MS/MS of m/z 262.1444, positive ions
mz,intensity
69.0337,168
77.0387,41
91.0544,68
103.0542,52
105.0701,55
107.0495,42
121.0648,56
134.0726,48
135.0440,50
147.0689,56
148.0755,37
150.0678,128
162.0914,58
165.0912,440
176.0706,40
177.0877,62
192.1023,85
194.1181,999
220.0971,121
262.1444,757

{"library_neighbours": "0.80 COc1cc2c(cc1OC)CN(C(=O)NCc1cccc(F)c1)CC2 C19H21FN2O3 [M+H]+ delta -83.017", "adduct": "[M+H]+", "formula": "C15H19NO3", "precursor_ion": "C15H20NO3+", "fragments": "220.0971 C12H14NO3+; 194.1181 C11H16NO2+; 192.1023 C11H14NO2+; 165.0912 C10H13O2+; 162.0914 C10H12NO+; 150.0678 C9H10O2+; 91.0544 C7H7+; 69.0337 C4H5O+", "smiles": "C1CC1C(=O)N1CCc2cc(OC)c(OC)cc2C1", "instrument": "Bruker timsTOF Pro 2", "collision_energy": "stepped 20/40/60 eV", "ccs": "164.3"}
